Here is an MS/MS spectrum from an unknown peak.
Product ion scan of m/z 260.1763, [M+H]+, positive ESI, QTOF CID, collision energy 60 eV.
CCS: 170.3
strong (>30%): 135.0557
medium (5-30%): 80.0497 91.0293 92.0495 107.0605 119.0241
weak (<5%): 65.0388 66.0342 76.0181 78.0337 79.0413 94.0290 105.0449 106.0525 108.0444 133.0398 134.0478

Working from [M+H]+: M = 260.1763 - 1.0073 = 259.1690 Da.
6 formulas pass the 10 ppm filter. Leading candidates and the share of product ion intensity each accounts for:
C15H21N3O +2.2 ppm, 99%
C12H22FN3O2 -2.2 ppm, 10%
C13H26NO2P -4.2 ppm, 10%
C8H18FN9 +8.1 ppm, 25%
Fragment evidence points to C15H21N3O; deviation +2.2 ppm, 7 rings plus double bonds.
Main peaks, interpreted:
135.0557 C7H7N2O+, loss of C8H15N
134.0478 C7H6N2O+, loss of C8H16N
119.0241 C6H3N2O+, loss of C9H19N
107.0605 C6H7N2+, loss of C9H15NO
92.0495 C6H6N+, loss of C9H16N2O
91.0293 C5H3N2+, loss of C10H19NO
80.0497 C5H6N+, loss of C10H16N2O
Annotated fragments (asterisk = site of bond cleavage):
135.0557 *C(=O)Nc1ccc(C)nc1
134.0478 *C(=O)Nc1ccc(C)nc1
119.0241 *C(=O)Nc1ccc(*)nc1
107.0605 *Nc1ccc(C)nc1
Confirmed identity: 3-cyclopentyl-N-(6-methylpyridin-3-yl)azetidine-1-carboxamide, C15H21N3O, Cc1ccc(NC(=O)N2CC(C3CCCC3)C2)cn1
